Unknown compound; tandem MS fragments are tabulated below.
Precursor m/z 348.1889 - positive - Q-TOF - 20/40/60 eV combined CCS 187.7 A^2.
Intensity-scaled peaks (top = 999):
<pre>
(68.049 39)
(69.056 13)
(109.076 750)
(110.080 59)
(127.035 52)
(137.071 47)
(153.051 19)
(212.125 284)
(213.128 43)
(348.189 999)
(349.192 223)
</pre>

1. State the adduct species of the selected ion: [M+H]+
2. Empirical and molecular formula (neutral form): C19H23F2N3O
3. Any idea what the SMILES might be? Cc1n[nH]c(C)c1CC(=O)N1CCC(Cc2cccc(F)c2F)CC1
